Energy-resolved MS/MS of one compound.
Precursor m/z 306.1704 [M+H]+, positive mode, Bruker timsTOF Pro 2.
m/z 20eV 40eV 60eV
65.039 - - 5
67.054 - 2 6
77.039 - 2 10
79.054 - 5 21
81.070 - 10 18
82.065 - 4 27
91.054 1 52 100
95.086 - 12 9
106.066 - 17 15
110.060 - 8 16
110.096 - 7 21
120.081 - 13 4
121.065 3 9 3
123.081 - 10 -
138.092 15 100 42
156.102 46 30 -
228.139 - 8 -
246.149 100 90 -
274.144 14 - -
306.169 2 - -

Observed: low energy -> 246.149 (C15H20NO2+) base peak; high energy -> 91.054 (C7H7+) base peak.
What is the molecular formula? C17H23NO4. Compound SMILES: c1ccccc1C(OC)C(=O)N1CCCCC1CCC(=O)O. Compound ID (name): 3-{1-[(2R)-2-methoxy-2-phenylacetyl]piperidin-2-yl}propanoic acid.
